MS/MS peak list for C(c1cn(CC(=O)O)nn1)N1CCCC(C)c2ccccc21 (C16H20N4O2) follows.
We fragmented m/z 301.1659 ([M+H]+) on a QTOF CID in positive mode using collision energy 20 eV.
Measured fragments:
strong (>30%): 301.1660 [C16H21N4O2+] 273.1601 198.1284 174.1282 [C12H16N+]
medium (5-30%): 227.1544 214.1465 162.1278 [C11H16N+] 161.1200 [C11H15N+] 84.0446
weak (<5%): 217.0980 213.1395 172.1126 [C12H14N+] 160.1118 [C11H14N+] 156.0815 [C11H10N+] 145.1018 [C11H13+]
